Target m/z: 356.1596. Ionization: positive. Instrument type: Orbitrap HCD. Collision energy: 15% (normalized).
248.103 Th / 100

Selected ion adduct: [M+H]+. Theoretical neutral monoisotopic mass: 355.1532. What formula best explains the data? C19H21N3O4. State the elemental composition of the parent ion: C19H22N3O4+. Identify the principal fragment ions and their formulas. 248.103 C12H14N3O3+. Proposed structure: n1(C)c2c(c(=O)n(C)c1=O)C(c1ccc(OC)cc1)=C(C(C)=O)C(C)N2.
